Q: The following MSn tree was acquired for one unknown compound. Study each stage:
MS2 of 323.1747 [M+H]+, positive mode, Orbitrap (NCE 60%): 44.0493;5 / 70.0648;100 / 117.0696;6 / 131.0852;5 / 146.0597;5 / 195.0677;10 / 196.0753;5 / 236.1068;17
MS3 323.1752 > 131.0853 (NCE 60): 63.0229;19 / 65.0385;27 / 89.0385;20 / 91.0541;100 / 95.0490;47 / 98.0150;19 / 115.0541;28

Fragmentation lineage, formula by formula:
C20H23N2O2+ -(C10H12N2O2)-> C10H11+
Assigned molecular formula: C20H22N2O2. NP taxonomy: Alkaloids; Tryptophan alkaloids; Corynanthe type. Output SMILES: C=CC12CN(C)C3C4COC(CC41)C1(C(=O)Nc4ccccc41)C32. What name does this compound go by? Gelsemine.
